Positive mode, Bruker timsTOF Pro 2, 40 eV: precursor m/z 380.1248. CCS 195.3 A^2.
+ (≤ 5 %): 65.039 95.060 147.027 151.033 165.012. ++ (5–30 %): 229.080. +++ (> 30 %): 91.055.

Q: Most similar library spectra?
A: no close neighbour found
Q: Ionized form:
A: [M+H]+
Q: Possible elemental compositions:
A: C10H26N3O8PS (-0.8 ppm), C18H19F2N3O2S (+2.4 ppm), C10H18FN9O4S (-3.0 ppm), C15H23F2N3O2S2 (-6.5 ppm), C19H20F2NO3P (+7.0 ppm); 127 CHNOPSFCl formulas within 10 ppm
Q: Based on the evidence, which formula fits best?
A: C18H19F2N3O2S
Q: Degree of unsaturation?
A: 10
Q: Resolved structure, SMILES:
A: Cc1nn(Cc2ccccc2)c2sc(C(=O)NCCC(O)C(F)F)cc12
Q: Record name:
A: 1-benzyl-N-(4,4-difluoro-3-hydroxybutyl)-3-methyl-1H-thieno[2,3-c]pyrazole-5-carboxamide
